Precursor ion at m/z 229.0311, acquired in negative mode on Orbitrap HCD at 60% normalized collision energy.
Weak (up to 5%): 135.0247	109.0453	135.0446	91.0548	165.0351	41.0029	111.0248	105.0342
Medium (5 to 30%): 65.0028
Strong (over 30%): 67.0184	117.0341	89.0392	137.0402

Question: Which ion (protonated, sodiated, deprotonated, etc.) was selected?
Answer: [M-H]-
Question: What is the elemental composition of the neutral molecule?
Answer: C10H8F2O4
Question: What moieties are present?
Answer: carboxylic acid, benzene ring
Question: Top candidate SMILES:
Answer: O=C(O)C1Cc2ccc(OC(F)F)cc2O1
